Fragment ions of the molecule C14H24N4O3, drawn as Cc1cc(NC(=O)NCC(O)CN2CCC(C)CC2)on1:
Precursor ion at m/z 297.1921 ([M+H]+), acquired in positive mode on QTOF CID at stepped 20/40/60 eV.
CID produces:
mz,intensity,formula
96.081,21,C6H10N+
99.056,27,C4H7N2O+
110.097,76,C7H12N+
112.113,112,C7H14N+
126.129,47,C8H16N+
138.129,125,C9H16N+
156.139,32,C9H18NO+
173.166,58,C9H21N2O+
181.135,80,C10H17N2O+
199.145,999,C10H19N2O2+
242.151,22,
297.193,357,C14H25N4O3+
